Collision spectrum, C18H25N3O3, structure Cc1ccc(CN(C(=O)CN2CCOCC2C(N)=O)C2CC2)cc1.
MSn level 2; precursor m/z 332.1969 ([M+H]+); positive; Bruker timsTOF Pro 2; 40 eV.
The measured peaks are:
Short (0-5%): 115.0873 [C5H11N2O+]; 103.0545 [C8H7+]; 79.0548 [C6H7+] | Medium (5-30%): 202.1235 [C13H16NO+]; 143.0821 [C6H11N2O2+] | Tall (30-100%): 105.0704 [C8H9+]; 98.0604 [C5H8NO+]; 86.0605 [C4H8NO+]
Ion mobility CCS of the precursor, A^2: 180.3
